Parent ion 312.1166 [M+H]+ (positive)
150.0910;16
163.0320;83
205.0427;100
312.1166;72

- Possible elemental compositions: C17H17N3OS (+0.3 ppm), C9H19ClFN7S (-0.6 ppm), C12H20F2NO4P (-1.5 ppm), C6H17ClF3N7O2 (+2.9 ppm), C12H12F3N7 (-4.2 ppm); 17 CHNOPSFCl formulas within 5 ppm
- Give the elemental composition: C17H17N3OS
- What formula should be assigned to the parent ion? C17H18N3OS+
- Top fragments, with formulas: 205.0427 C10H9N2OS+; 163.0320 C8H7N2S+; 150.0910 C9H12NO+
- Which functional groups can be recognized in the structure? amide; thioether; benzene ring; imidazole
- Can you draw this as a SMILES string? Cc1ccc(NC(=O)CSCc2nc3ccccc3[nH]2)cc1
- Instrument: Orbitrap ID-X
- Which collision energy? NCE 20
